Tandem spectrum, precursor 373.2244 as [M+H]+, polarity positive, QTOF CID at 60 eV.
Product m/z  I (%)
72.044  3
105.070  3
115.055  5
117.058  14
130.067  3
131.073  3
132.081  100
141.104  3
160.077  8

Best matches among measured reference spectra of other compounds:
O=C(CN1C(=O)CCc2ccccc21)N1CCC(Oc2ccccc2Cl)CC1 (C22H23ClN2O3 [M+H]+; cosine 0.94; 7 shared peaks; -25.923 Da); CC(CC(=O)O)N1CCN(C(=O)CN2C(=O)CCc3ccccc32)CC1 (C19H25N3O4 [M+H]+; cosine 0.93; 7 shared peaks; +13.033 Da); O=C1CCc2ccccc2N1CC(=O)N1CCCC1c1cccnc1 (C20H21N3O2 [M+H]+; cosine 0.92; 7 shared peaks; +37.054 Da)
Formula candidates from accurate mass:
C15H31F3N4OS (+0.2 ppm), C20H28N4O3 (+2.6 ppm), C17H32ClF3N2O (+4.3 ppm), C16H34ClFN2O4 (-5.3 ppm); 49 CHNOPSFCl formulas within 10 ppm
Elemental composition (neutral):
C20H28N4O3
Assign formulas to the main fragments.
160.077 C10H10NO+, 141.104 C7H13N2O+, 132.081 C9H10N+, 131.073 C9H9N+, 117.058 C8H7N+, 115.055 C9H7+, 72.044 C3H6NO+
Anyone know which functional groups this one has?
amide; lactam; urea; benzene ring; piperazine
Canonical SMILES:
CN(C)C(=O)N1CCN(C(=O)CN2C(=O)CCc3ccccc32)C(C)(C)C1
